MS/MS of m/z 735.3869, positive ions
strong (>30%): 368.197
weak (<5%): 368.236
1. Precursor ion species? [2M+H]+
2. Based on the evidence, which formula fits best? C21H25N3O3
3. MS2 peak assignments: 368.197 C21H26N3O3+
4. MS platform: Bruker timsTOF Pro 2
5. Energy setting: 40 eV
6. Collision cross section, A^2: 278.7
